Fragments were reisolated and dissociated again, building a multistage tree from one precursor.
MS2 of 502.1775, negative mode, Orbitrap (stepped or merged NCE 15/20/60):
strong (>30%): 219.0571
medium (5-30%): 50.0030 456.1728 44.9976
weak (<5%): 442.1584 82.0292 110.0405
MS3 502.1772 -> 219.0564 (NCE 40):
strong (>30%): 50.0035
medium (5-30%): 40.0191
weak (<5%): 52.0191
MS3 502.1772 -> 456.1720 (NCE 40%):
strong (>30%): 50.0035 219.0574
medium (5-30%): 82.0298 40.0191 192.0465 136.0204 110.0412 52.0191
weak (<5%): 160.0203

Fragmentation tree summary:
C28H25FN3O5- -(CH2O2)-> C27H23FN3O3-
{"adduct": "[M+HCOO]-", "formula": "C27H24FN3O3", "smiles": "COc1cc(=O)n(-c2ccc(F)cc2)nc1C(=O)NCCC(c1ccccc1)c1ccccc1"}
